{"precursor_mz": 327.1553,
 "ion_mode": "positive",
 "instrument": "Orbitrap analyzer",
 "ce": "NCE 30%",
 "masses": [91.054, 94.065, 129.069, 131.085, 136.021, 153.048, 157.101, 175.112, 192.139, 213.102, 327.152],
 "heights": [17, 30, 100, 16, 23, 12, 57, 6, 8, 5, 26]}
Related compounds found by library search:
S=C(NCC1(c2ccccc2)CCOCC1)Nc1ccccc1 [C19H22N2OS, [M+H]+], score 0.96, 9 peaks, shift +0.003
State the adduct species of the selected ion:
[M+H]+
Candidate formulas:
C13H22ClF3N4 (-1.5 ppm), C12H23FN2O7 (-2.8 ppm), C16H18N6O2 (-3.4 ppm), C16H20F6 (+3.4 ppm), C16H23FN2O2S (+4.9 ppm); 25 CHNOPSFCl formulas within 5 ppm
Q: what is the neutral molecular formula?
C16H18N6O2
SMILES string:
COc1cnc(OC2CCN(c3ccc4nccn4n3)CC2)nc1
